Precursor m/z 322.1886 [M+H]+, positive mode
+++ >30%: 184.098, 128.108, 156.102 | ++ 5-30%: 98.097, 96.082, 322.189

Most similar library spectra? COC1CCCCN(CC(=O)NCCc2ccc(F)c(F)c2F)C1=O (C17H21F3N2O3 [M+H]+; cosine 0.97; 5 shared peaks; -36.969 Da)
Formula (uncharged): C15H23N5O3
double_bond_equivalents: 7
What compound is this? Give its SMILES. C(C(=O)N1CCn2nc(C)nc2C1)N1CCCCC(OC)C1=O
Molecule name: 3-methoxy-1-(2-{2-methyl-5H,6H,7H,8H-[1,2,4]triazolo[1,5-a]pyrazin-7-yl}-2-oxoethyl)azepan-2-one
Instrument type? Bruker timsTOF Pro 2
Which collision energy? 20/40/60 eV combined
Collision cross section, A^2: 168.5
